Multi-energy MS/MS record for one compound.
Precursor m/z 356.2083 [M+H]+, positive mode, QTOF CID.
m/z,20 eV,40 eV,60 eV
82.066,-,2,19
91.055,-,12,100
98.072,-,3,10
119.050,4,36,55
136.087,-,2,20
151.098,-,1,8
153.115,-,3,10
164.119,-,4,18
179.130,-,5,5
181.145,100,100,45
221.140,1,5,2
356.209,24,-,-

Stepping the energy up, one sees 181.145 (C9H17N4+) lose its lead to 91.055 (C7H7+).
1. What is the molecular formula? C19H25N5O2
2. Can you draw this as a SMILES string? CCn1cnnc1C1CCN(C(=O)CNC(=O)c2ccccc2C)CC1
